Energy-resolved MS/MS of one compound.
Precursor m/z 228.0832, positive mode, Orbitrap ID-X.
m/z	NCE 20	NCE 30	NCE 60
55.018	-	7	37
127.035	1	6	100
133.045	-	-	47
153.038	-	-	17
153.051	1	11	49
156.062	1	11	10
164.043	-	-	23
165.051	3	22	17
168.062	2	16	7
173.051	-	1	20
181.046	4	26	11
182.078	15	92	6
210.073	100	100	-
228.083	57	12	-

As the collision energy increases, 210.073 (C11H10F2NO+) gives way to 127.035 (C7H5F2+) as the dominant ion.
ADDUCT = [M+H]+
FRAGMENTS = 210.073 C11H10F2NO+, 182.078 C10H10F2N+, 181.046 C10H7F2O+, 168.062 C9H8F2N+, 165.051 C10H7F2+, 164.043 C10H6F2+, 156.062 C8H8F2N+, 153.051 C9H7F2+
FORMULA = C11H11F2NO2
NAME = (3S,4R)-4-(2,4-DIFLUOROPHENYL)PYRROLIDINE-3-CARBOXYLIC ACID
SMILES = O=C(O)C1CNCC1c1ccc(F)cc1F
